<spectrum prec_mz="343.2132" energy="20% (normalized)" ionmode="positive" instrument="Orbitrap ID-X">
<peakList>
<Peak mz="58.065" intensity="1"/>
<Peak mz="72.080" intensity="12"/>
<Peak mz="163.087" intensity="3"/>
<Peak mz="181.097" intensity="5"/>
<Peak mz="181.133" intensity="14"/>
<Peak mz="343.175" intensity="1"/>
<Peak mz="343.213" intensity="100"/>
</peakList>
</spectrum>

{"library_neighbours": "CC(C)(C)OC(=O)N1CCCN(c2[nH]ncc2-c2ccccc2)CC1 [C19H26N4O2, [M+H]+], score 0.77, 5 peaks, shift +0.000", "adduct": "[M+H]+", "neutral_mass": "342.2056", "formula": "C19H26N4O2", "fragments": "181.133 C10H17N2O+, 72.080 C4H10N+", "smiles": "CN(C)CCOc1ccc(NC(=O)c2n[nH]c3c2CCCCC3)cc1"}
